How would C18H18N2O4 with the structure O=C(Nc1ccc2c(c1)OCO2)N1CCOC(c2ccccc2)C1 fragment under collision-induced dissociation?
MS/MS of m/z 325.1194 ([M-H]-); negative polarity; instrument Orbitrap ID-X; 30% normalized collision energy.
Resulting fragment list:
325.1184 23
162.0915 100
136.0396 46
133.0651 8
132.0811 58
119.0496 12
108.0448 3
56.0500 8
